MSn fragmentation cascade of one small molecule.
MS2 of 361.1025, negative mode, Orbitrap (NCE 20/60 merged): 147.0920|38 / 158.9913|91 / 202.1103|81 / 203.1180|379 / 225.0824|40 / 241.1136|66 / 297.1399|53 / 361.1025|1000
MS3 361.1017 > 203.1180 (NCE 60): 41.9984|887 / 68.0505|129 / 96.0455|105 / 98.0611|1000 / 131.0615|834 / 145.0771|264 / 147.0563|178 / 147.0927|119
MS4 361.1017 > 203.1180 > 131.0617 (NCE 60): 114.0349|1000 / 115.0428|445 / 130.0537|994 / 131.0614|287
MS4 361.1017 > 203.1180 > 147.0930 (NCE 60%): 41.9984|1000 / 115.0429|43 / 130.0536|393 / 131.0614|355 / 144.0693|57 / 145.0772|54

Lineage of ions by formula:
C18H18FN2O3S- -(C6H3FO2S)-> C12H15N2O- -(C4H8O)-> C8H7N2-
C18H18FN2O3S- -(C6H3FO2S)-> C12H15N2O- -(C3H4O)-> C9H11N2-
Ionized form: [M-H]-. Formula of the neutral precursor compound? C18H19FN2O3S. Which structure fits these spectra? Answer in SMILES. c1cc(F)ccc1S(=O)(=O)Nc1ccc(C)c(N2CCCCC2=O)c1.
